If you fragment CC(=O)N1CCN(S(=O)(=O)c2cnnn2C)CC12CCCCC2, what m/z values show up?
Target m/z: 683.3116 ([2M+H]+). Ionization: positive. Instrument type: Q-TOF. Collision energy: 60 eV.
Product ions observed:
#mz;I [%]
82.0408;59
95.0878;7
98.0602;12
110.0969;10
122.0976;11
124.1129;44
137.1210;17
163.0293;10
196.1573;100
CCS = 246.2
